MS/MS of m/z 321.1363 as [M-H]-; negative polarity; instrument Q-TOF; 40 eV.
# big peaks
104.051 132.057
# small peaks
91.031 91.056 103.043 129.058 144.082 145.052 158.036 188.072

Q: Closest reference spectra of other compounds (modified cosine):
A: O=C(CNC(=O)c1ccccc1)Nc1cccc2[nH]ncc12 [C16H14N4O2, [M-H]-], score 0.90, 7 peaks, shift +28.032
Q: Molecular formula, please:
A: C18H18N4O2
Q: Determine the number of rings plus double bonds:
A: 12
Q: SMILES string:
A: Cc1cccc(C(=O)NC(C)C(=O)Nc2ccc3c[nH]nc3c2)c1
